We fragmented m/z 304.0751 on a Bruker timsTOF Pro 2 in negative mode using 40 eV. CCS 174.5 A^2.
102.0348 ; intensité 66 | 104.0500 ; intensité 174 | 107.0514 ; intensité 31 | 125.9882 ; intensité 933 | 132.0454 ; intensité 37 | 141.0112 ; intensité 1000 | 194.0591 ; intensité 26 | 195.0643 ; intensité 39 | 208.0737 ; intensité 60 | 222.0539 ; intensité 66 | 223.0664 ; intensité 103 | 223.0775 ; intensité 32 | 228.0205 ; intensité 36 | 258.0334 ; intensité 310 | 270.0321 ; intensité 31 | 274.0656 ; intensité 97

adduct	[M-H]-
neutral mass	305.0819
candidate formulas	C12H17FNO5P (-1.5 ppm), C16H16ClNO3 (+1.7 ppm), C7H21ClN5O2PS (-6.0 ppm), C9H21ClFN3OS2 (+8.2 ppm), C10H14F2N5O2P (-9.6 ppm); 55 CHNOPSFCl formulas within 10 ppm
formula	C16H16ClNO3
fragments	274.0656 C15H13ClNO2-, 258.0334 C14H9ClNO2-, 222.0539 C14H8NO2-, 141.0112 C7H6ClO-, 132.0454 C8H6NO-, 125.9882 C6H3ClO-, 104.0500 C7H6N-, 102.0348 C7H4N-
groups	amide, alcohol, methoxy, benzene ring, aryl chloride
smiles	O(C)c1cc(C(=O)NC(CO)c2ccccc2)ccc1Cl
